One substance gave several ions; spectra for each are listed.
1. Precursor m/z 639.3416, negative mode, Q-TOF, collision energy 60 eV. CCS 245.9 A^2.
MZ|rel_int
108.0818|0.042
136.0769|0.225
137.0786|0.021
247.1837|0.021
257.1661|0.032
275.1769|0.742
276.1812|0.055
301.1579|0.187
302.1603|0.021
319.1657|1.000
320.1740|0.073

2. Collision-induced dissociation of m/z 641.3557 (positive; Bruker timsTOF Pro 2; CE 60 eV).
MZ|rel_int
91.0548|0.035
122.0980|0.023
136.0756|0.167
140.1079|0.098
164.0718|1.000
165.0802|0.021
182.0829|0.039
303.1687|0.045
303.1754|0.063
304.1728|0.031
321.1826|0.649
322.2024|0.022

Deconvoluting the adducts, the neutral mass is 320.1744 from 639.3416 as [2M-H]-; 320.1742 from 641.3557 as [2M+H]+.
Which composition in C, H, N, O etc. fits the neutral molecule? C17H24N2O4
Interpreted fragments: from the [2M-H]- precursor, 319.1657 C17H23N2O4-, 275.1769 C16H23N2O2-, 257.1661 C16H21N2O-, 136.0769 C8H10NO-, 108.0818 C7H10N-
Inferred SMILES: CC(C)c1cc(C(=O)N2CCCCC2CCC(=O)O)cc(O)n1
